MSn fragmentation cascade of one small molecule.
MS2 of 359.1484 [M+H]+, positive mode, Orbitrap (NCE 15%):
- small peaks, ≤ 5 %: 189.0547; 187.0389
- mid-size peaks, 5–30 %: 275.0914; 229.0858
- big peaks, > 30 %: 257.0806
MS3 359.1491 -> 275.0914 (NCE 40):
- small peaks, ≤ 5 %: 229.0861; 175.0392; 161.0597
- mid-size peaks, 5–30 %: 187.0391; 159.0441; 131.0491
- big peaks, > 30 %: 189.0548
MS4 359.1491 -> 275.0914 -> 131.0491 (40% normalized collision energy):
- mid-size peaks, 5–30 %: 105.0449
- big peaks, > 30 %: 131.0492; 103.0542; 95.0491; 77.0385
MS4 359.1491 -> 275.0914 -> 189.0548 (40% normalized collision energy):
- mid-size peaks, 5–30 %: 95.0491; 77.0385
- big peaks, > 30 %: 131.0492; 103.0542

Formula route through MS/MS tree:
C20H23O6+ -(C5H8O)-> C15H15O5+ -(C6H8O4)-> C9H7O+
C20H23O6+ -(C5H8O)-> C15H15O5+ -(C4H6O2)-> C11H9O3+
FORMULA: C20H22O6
CLASS: Phenylpropanoids and polyketides / Coumarins and derivatives
SMILES: C=C1COC(c2c(OC)ccc3ccc(=O)oc23)C1OC(=O)CC(C)C
